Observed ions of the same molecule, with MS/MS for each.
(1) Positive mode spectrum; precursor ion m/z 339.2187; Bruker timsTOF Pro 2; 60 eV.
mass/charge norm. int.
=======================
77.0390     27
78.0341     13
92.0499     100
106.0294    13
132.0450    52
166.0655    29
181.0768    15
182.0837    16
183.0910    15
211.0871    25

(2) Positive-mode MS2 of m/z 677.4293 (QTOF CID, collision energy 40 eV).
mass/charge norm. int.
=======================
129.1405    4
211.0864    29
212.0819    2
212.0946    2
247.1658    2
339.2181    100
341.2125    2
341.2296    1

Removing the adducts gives 338.2114 from 339.2187 as [M+H]+, 338.2110 from 677.4293 as [2M+H]+.
1. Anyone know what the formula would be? C20H26N4O
2. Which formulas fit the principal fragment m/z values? from the [M+H]+ precursor, 211.0871 C13H11N2O+; 166.0655 C12H8N+; 132.0450 C8H6NO+; 92.0499 C6H6N+; 77.0390 C6H5+
3. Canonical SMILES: CC(C)N1CCN(C(=O)c2ccccc2NCc2cccnc2)CC1
